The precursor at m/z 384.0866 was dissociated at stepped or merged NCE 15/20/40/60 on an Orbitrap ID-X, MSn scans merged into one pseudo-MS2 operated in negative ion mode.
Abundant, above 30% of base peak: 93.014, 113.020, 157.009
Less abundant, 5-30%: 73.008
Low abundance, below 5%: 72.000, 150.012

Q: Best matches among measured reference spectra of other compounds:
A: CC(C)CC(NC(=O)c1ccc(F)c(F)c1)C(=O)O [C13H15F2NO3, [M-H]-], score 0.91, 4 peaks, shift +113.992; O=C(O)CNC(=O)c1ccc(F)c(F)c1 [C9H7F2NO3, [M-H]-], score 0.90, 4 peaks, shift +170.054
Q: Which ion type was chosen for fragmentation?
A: [M-H]-
Q: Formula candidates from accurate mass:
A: C18H15F4NO4 (+0.4 ppm), C19H11F4N5 (-3.1 ppm), C15H16FN3O8 (+4.5 ppm); 75 CHNOPSFCl formulas within 5 ppm
Q: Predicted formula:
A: C18H15F4NO4
Q: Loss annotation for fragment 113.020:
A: C12H11F2NO4
Q: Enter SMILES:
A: c1cc(C(=O)OCCOCCNC(=O)c2ccc(F)c(F)c2)cc(F)c1F
